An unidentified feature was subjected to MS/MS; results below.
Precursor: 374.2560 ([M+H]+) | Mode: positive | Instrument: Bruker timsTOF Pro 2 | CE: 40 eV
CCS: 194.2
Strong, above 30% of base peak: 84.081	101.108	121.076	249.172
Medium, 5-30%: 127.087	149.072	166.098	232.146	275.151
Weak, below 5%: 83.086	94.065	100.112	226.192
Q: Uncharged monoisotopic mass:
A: 373.2478
Q: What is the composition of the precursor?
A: C20H32N5O2+
Q: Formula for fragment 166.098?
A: C8H12N3O+
Q: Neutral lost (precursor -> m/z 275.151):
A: C6H13N
Q: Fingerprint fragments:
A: 84.081 = tetrahydropyridinium (piperidine type)
Q: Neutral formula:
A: C20H31N5O2
Q: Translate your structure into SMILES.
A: O=C(NC1CCCCC1)NC1CCN(C(=O)C2CCc3cn[nH]c3C2)CC1
